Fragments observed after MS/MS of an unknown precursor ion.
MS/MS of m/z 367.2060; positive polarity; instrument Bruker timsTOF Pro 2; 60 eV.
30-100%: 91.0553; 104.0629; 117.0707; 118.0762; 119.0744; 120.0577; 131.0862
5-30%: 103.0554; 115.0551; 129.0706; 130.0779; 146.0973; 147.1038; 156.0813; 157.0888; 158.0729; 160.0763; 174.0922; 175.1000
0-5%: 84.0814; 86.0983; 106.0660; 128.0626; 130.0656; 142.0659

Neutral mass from [M+H]+: 367.2060 - 1.0073 = 366.1987 Da.
Elemental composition C19H30N2O3S (+2.8 ppm, RDBE 6), picked from 48 formulas within 10 ppm.
Fragment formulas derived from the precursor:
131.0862 C10H11+, loss of C9H20N2O3S
119.0744 C8H9N+, loss of C11H22NO3S
118.0762 C9H10+, loss of C10H21N2O3S
117.0707 C9H9+, loss of C10H22N2O3S
91.0553 C7H7+, loss of C12H24N2O3S; benzyl/tropylium
Candidate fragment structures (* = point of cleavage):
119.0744 *Cc1ccc(CN*)cc1
All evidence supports C19H30N2O3S with the connectivity CCCS(=O)(=O)C(C)C(=O)NCc1ccc(CN2CCCCC2)cc1.
